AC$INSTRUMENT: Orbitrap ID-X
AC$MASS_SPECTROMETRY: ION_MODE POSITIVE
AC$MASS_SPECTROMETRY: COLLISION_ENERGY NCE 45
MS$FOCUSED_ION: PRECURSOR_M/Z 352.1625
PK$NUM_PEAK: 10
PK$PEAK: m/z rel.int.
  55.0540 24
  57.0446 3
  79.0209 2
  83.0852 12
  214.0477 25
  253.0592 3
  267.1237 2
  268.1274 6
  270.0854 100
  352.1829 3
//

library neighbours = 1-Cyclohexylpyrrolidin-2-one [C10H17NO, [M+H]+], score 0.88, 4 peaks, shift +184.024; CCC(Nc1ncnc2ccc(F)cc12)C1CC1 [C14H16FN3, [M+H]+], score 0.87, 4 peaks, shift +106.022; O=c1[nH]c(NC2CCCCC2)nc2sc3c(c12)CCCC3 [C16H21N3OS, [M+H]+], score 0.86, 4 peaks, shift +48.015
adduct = [M+H]+
candidate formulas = C17H31Cl2NS (-0.6 ppm), C18H20F3N3O (-1.8 ppm), C15H29NO4S2 (+4.1 ppm); 25 CHNOPSFCl formulas within 5 ppm
formula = C18H20F3N3O
fragments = 270.0854 C12H11F3N3O+; 253.0592 C12H8F3N2O+; 83.0852 C6H11+; 55.0540 C4H7+
groups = methoxy; benzene ring; pyrimidine; trifluoromethyl
smiles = FC(F)(F)c1ccc(-c2cc(OC)nc(NC3CCCCC3)n2)cc1
